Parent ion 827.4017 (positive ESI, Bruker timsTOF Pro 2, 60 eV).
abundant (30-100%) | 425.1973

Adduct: [2M+Na]+
Formula: C21H27FN4O3
